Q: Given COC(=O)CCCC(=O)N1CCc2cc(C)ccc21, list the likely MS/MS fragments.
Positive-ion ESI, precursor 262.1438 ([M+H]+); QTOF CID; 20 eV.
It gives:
<peaks>
101.060  21 C5H9O2+
129.055  28 C6H9O3+
134.097  30 C9H12N+
202.123  46 C13H16NO+
230.118  100 C14H16NO2+
262.145  5 C15H20NO3+
</peaks>
CCS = 159.1
